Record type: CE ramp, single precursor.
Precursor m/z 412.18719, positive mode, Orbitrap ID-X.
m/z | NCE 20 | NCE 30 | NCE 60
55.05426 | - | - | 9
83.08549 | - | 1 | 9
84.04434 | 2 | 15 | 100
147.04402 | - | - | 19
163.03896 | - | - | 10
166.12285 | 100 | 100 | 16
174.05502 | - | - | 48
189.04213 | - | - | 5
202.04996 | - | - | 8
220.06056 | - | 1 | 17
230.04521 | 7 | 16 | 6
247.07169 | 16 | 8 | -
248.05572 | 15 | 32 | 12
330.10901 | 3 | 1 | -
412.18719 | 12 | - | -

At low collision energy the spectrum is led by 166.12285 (C10H16NO+); at high energy, 84.04434 (C4H6NO+) takes over.
adduct: [M+H]+
fragments: 247.07169 C12H11N2O4+, 230.04521 C12H8NO4+, 174.05502 C10H8NO2+, 166.12285 C10H16NO+, 84.04434 C4H6NO+
formula: C22H25N3O5
smiles: O=C(NC1CC(=O)N(C2CCCCC2)C1)c1ncoc1-c1ccc2c(c1)OCCO2
